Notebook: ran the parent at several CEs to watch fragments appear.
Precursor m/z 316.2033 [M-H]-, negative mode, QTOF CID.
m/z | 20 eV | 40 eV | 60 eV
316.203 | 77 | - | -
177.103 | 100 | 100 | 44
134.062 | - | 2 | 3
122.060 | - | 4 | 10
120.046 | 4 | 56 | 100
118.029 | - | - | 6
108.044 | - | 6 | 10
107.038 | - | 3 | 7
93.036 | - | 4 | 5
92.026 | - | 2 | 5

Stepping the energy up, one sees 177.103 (C10H13N2O-) lose its lead to 120.046 (C7H6NO-).
1. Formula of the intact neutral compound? C18H27N3O2
2. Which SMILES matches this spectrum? CC1(C)CCCC1NC(=O)N1CCN(c2cccc(O)c2)CC1
